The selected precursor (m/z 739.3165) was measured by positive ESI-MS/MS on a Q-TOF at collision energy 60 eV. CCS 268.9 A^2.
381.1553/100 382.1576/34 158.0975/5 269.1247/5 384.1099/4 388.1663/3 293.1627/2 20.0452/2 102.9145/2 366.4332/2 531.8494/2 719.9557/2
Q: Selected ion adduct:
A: [2M+Na]+
Q: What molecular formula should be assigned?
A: C18H22N4O4
Q: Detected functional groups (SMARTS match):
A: carboxylic acid, amide, benzene ring, morpholine
Q: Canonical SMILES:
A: Cc1ccc(-n2nnc(CC(=O)N3CCOC(CC(=O)O)C3)c2C)cc1
Q: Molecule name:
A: 2-(4-{2-[5-methyl-1-(4-methylphenyl)-1H-1,2,3-triazol-4-yl]acetyl}morpholin-2-yl)acetic acid
